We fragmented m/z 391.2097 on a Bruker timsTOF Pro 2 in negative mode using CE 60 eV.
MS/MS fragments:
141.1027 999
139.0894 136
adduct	[M+HCOO]-
candidate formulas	C17H26N6O2 (-0.7 ppm), C17H34N2OS2 (+0.7 ppm), C12H27ClN10 (+1.8 ppm), C17H28F6 (+5.7 ppm), C11H28F2N6O4 (-7.3 ppm); 24 CHNOPSFCl formulas within 10 ppm
formula	C17H26N6O2
smiles	CC(=O)NC1CCCN(C(=O)NC2CCN(c3ncccn3)CC2)C1
name	3-acetamido-N-[1-(pyrimidin-2-yl)piperidin-4-yl]piperidine-1-carboxamide
